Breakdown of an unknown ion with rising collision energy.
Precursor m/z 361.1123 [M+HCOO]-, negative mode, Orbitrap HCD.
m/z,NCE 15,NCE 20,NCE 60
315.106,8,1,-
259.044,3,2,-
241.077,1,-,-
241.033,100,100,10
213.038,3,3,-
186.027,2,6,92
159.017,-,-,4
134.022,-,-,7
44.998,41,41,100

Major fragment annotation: 44.998 CHO2-. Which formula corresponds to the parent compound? C13H15F3N4O2. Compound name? tert-butyl n-{[7-(trifluoromethyl)-[1,2,4]triazolo[4,3-a]pyridin-3-yl]methyl}carbamate. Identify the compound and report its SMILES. CC(C)(C)OC(=O)NCc1nnc2cc(C(F)(F)F)ccn12.
